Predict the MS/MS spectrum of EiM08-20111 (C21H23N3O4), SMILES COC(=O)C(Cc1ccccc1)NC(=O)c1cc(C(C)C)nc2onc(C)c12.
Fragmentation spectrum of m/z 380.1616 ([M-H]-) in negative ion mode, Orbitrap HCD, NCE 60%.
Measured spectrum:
212.083 374 C12H10N3O-
203.082 611 C11H11N2O2-
198.067 999 C11H8N3O-
187.087 96 C11H11N2O-
185.059 263 C10H7N3O-
175.051 117
143.048 113
134.060 178 C8H8NO-
119.037 362
116.050 159 C8H6N-
80.050 128
41.998 319 CNO-
